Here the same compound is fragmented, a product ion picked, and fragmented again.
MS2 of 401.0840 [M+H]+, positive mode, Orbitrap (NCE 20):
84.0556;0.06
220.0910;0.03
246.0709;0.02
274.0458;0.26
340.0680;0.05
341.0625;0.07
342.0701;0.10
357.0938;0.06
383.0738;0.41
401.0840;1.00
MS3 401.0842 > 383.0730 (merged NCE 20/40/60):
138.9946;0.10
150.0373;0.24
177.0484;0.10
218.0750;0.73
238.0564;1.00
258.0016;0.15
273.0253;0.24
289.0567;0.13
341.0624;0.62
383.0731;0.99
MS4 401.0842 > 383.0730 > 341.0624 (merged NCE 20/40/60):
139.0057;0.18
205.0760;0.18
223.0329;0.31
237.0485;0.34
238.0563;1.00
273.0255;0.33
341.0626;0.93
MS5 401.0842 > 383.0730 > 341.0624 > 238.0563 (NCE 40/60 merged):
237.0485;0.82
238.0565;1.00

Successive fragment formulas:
C19H18ClN4O2S+ -(H2O)-> C19H16ClN4OS+ -(C2H2O)-> C17H14ClN4S+
Formula: C19H17ClN4O2S
Smiles: Cc1sc2c(c1C)C(c1ccc(Cl)cc1)=NC(CC(=O)O)c1nnc(C)n1-2
